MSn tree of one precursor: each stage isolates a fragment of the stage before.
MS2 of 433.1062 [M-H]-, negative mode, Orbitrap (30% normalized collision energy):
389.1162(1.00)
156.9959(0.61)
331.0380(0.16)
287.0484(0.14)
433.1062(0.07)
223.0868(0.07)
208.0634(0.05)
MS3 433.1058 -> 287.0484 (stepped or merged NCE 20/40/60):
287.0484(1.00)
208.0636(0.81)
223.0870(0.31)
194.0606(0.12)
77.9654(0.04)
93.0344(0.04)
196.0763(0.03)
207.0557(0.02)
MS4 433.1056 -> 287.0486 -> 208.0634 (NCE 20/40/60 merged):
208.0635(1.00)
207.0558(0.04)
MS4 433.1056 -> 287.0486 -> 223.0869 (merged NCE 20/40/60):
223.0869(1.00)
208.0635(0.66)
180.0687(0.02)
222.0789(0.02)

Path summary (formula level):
C20H21N2O7S- -(C6H10O4)-> C14H11N2O3S-
1. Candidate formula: C20H22N2O7S
2. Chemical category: Benzoic acids and derivatives
3. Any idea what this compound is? Sivelestat
4. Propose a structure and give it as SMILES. CC(C)(C)C(=O)Oc1ccc(S(=O)(=O)Nc2ccccc2C(=O)NCC(=O)O)cc1
